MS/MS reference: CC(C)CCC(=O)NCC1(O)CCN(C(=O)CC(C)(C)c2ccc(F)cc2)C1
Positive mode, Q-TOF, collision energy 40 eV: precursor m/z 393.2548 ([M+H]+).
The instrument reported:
82.0653 <100> C5H8N+; 137.0768 <47> C9H10F+; 215.1763 <21> C11H23N2O2+; 116.1074 <9> C6H14NO+;
117.1029 <8> C5H13N2O+; 109.0453 <8> C7H6F+; 197.1657 <5> C11H21N2O+; 70.0652 <4> C4H8N+;
99.0923 <3> C5H11N2+; 67.0419 <2> C4H5N+; 168.1391 <2> C10H18NO+
